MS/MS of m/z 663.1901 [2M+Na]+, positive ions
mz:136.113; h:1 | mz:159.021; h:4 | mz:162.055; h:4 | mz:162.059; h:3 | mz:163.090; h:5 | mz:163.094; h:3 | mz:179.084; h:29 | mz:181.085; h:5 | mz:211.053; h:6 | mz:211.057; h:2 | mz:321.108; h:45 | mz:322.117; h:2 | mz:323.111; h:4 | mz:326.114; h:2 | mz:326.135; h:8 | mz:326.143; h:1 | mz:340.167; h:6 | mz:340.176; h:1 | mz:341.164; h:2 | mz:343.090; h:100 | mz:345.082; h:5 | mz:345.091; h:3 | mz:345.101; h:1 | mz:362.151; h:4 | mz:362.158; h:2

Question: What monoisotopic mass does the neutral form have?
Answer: 320.0995
Question: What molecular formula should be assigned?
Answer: C16H17FN2O2S
Question: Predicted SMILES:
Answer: Cc1cc(F)ccc1C1CCCN1C(=O)c1csc(CO)n1
Question: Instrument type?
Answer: Bruker timsTOF Pro 2
Question: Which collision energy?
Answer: 40 eV
Question: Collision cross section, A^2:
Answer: 244.2
